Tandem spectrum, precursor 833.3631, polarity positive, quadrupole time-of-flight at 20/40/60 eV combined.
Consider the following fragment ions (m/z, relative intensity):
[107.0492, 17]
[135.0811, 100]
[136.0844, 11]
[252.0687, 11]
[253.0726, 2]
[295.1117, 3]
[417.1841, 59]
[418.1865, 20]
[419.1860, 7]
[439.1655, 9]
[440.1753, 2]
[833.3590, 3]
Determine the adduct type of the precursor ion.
[2M+H]+
How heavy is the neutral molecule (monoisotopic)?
416.1770
What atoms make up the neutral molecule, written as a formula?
C22H28N2O4S
Label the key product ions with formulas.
417.1841 C22H29N2O4S+, 252.0687 C12H14NO3S+, 135.0811 C9H11O+, 107.0492 C7H7O+
Which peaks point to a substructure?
107.0492 = hydroxybenzyl
Substructures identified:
amide; sulfonamide; benzene ring; pyrrolidine
Translate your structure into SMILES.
CCOc1ccc(CN(C)C(=O)c2cc(S(=O)(=O)N3CCCC3)ccc2C)cc1
